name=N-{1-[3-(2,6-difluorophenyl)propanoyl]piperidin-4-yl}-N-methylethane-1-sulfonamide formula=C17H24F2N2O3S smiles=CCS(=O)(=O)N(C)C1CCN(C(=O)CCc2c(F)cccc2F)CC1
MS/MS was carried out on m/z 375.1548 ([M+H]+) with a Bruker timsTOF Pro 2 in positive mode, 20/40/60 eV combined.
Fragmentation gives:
82.065	2	C5H8N+
84.081	100	C5H10N+
101.039	7	C8H5+
121.045	10	C8H6F+
127.036	7	C7H5F2+
141.052	35	C8H7F2+
207.117	11
252.120	46	C14H16F2NO+
375.155	54	C17H25F2N2O3S+
Ion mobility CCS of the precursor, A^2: 180.3
